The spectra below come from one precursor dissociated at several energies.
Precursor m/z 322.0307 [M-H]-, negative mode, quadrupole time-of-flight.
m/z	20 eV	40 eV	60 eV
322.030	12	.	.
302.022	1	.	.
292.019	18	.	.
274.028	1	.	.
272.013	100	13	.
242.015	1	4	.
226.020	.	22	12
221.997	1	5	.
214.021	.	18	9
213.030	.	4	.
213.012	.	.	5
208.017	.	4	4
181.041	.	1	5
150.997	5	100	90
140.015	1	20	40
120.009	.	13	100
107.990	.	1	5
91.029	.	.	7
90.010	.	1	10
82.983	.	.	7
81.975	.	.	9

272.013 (C12H6N3O3S-) dominates at low energy and 120.009 (C6H2NO2-) at high energy.
Base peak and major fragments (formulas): 292.019 C12H7FN3O3S-, 272.013 C12H6N3O3S-, 214.021 C11H6N2OS-, 150.997 C6H3N2OS-, 140.015 C6H3FNO2-, 120.009 C6H2NO2-. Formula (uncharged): C13H10FN3O4S. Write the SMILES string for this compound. O=C(Nc1nc2c(s1)COCC2)c1ccc([N+](=O)[O-])cc1F. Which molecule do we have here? 2-fluoro-4-nitro-N-{4H,6H,7H-pyrano[4,3-d][1,3]thiazol-2-yl}benzamide.
